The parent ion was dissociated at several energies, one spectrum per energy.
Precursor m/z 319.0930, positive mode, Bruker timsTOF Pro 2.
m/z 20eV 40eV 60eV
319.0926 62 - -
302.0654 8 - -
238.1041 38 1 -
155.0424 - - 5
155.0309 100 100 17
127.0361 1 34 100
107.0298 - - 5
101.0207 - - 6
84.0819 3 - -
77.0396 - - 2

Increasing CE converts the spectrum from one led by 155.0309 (C8H5F2O+) to one led by 127.0361 (C7H5F2+).
{"adduct": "[M+H]+", "fragments": "238.1041 C13H14F2NO+; 155.0309 C8H5F2O+; 127.0361 C7H5F2+", "formula": "C13H16F2N2O3S", "smiles": "NS(=O)(=O)C1CCCN(C(=O)c2ccc(C(F)F)cc2)C1"}
